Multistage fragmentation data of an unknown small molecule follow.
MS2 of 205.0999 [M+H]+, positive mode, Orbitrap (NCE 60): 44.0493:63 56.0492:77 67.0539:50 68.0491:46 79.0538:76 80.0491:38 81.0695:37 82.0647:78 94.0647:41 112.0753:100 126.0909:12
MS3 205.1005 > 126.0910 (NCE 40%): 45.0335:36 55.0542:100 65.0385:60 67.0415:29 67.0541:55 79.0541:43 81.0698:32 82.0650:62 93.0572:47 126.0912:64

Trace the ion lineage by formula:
C8H17N2O2S+ -(CH5NOS)-> C7H12NO+
1. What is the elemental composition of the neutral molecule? C8H16N2O2S
2. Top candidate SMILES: N=S1(=O)CCC2(CC1)CNCCO2
